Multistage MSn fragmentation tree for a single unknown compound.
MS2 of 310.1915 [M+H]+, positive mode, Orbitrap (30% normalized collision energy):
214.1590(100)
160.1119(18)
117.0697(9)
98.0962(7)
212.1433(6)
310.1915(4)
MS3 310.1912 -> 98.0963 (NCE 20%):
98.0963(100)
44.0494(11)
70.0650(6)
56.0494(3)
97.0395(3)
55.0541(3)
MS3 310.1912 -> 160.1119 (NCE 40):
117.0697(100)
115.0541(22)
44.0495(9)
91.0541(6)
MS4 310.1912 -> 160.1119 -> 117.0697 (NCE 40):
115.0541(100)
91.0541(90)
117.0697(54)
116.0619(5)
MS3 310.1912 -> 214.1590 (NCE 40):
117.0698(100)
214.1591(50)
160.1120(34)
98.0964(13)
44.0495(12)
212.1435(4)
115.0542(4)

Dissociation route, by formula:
C19H24N3O+ -(C13H12N2O)-> C6H12N+
C19H24N3O+ -(C8H10N2O)-> C11H14N+ -(C2H5N)-> C9H9+
C19H24N3O+ -(C4H4N2O)-> C15H20N+
Q: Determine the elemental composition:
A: C19H23N3O
Q: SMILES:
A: C(Oc1ncccn1)C1CCCN(C2Cc3ccccc3C2)C1
